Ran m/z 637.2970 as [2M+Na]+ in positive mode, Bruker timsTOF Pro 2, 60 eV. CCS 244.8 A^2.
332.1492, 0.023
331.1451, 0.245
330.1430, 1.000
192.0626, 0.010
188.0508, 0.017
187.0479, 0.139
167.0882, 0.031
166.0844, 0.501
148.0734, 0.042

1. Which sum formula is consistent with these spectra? C15H21N3O4
2. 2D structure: O=C(O)CC1CCCN(C(=O)NCc2cc(C3CC3)no2)C1
